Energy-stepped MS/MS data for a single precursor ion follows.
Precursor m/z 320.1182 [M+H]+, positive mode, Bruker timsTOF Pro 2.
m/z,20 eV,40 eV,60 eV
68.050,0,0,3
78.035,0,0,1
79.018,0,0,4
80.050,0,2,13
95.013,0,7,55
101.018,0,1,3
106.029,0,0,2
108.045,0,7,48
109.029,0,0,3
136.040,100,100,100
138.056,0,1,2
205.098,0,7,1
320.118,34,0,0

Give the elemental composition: C14H17N5O2S
Suggested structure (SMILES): Cc1nsc(N2CCN(C(=O)c3ccc(=O)n(C)c3)CC2)n1
